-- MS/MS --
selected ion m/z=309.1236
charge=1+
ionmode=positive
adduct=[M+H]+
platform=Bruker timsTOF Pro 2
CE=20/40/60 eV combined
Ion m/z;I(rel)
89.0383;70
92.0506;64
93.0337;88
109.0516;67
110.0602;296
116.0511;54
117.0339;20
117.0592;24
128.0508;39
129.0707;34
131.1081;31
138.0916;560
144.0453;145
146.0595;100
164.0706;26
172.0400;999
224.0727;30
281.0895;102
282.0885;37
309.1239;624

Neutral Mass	308.1161
Formula	C18H16N2O3
Groups	amide; benzene ring; pyridine
Smiles	CCOc1cccc(NC(=O)c2c[nH]c(=O)c3ccccc23)c1
